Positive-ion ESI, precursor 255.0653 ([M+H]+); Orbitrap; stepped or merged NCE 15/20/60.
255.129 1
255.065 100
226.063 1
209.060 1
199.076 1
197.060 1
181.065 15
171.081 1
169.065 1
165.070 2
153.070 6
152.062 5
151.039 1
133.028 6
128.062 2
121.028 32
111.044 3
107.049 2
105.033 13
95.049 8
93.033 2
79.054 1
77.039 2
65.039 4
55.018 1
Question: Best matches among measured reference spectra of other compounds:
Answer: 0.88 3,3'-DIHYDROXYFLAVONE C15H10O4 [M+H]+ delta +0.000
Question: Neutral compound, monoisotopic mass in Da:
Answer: 254.0579
Question: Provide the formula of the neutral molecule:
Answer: C15H10O4
Question: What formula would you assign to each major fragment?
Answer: 133.028 C8H5O2+; 95.049 C6H7O+; 65.039 C5H5+
Question: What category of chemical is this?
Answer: Flavones
Question: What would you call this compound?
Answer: 3,4'-DIHYDROXYFLAVONE
Question: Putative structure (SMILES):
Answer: O=c1c(O)c(-c2ccc(O)cc2)oc2ccccc12
